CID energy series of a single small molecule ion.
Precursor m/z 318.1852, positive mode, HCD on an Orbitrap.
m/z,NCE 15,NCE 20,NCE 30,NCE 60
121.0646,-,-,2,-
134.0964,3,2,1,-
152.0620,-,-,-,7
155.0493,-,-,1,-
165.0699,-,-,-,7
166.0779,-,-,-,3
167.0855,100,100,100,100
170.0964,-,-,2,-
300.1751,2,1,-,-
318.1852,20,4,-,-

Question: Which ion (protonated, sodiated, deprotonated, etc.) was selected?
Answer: [M+H]+
Question: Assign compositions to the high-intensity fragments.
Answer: 167.0855 C13H11+
Question: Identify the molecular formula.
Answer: C22H23NO
Question: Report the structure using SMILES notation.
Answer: CC(NCc1ccc(-c2ccccc2)cc1)C(O)c1ccccc1
